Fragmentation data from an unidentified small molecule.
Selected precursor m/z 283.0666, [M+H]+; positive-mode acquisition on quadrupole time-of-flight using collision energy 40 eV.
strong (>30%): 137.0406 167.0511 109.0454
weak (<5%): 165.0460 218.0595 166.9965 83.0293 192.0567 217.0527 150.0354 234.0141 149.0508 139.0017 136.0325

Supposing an [M+H]+ ion, M works out to 283.0666 - 1.0073 = 282.0593 Da.
Accurate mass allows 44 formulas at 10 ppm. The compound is C11H11FN4O2S (+2.3 ppm, 8 rings plus double bonds).
Fragment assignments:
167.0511 C9H8FO2+, loss of C2H4N4S
166.9965 C8H4FOS+, loss of C3H8N4O
137.0406 C8H6FO+, loss of C3H6N4OS
109.0454 C7H6F+, loss of C4H6N4O2S; fluorobenzyl
Fragmentation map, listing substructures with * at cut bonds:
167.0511 *Cc1ccc(F)cc1C(=O)OC
166.9965 *SCc1ccc(F)cc1C(*)=O
137.0406 *Cc1ccc(F)cc1C(*)=O
109.0454 *Cc1ccc(F)cc1*
Our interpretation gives methyl 2-{[(5-amino-4H-1,2,4-triazol-3-yl)sulfanyl]methyl}-5-fluorobenzoate (C11H11FN4O2S): COC(=O)c1cc(F)ccc1CSc1nnc(N)[nH]1
